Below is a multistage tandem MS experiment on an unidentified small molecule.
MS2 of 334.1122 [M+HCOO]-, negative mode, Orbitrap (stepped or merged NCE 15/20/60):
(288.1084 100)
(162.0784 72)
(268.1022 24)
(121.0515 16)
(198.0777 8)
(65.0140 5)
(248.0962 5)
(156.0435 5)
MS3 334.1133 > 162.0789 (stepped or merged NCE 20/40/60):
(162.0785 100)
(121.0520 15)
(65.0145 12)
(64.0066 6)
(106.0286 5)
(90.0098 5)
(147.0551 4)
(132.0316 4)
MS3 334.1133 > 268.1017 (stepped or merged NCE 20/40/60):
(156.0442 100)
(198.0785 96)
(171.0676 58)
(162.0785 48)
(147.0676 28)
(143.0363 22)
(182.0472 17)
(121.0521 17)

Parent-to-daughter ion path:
C12H15F3N5O3- -(C5H7F3O3)-> C7H8N5-
C12H15F3N5O3- -(CH3FO2)-> C11H12F2N5O-
1. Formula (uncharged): C11H14F3N5O
2. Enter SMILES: Cc1nc(NC(CO)CC(F)(F)F)c2cnn(C)c2n1
